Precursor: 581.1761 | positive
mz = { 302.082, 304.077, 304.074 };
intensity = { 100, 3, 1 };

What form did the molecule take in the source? [2M+Na]+
Formula: C14H17NO3S
Which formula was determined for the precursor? C28H34N2NaO6S2+
Which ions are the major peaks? 302.082 C14H17NNaO3S+
Instrument: Bruker timsTOF Pro 2
CE: 40 eV
CCS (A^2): 237.6
